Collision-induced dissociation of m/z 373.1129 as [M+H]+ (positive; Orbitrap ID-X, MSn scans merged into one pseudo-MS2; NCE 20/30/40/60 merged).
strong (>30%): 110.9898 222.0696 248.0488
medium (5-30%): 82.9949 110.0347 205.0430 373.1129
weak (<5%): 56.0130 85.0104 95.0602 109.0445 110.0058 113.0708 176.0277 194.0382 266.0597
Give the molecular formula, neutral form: C18H17FN4O2S. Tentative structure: O=C(NCc1cccc(F)c1)N1CCC(c2noc(-c3cccs3)n2)C1.
